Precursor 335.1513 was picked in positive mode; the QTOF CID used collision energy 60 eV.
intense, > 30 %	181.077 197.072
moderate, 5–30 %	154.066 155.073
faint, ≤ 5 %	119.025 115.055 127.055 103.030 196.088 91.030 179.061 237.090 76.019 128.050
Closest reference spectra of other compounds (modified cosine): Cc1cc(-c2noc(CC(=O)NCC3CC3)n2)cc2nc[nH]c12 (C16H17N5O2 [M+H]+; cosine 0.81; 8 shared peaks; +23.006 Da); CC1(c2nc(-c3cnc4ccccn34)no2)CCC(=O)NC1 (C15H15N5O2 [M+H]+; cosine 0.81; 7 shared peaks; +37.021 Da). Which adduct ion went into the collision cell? [M+H]+. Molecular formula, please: C19H18N4O2. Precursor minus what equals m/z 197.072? C7H10N2O. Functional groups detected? lactam; benzene ring; pyridine. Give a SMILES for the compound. CC1(c2nc(-c3ccc(-c4ccccc4)nc3)no2)CCNC(=O)C1. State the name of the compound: 4-methyl-4-[3-(6-phenylpyridin-3-yl)-1,2,4-oxadiazol-5-yl]piperidin-2-one.
